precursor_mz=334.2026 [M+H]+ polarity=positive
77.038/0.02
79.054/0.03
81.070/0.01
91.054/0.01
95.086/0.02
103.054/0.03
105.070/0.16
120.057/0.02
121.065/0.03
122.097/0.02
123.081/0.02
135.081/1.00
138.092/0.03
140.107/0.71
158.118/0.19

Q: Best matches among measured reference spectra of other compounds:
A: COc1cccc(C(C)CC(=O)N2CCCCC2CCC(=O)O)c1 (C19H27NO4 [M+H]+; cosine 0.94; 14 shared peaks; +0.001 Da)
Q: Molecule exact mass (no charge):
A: 333.1940
Q: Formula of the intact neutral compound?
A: C19H27NO4
Q: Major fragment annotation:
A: 158.118 C8H16NO2+; 140.107 C8H14NO+; 135.081 C9H11O+
Q: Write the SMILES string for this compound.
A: C(=O)(CC(C)c1ccccc1OC)N1CCCCC1CCC(=O)O
Q: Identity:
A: 3-{1-[3-(2-methoxyphenyl)butanoyl]piperidin-2-yl}propanoic acid
Q: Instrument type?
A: Bruker timsTOF Pro 2
Q: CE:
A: 40 eV
Q: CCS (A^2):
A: 176.0
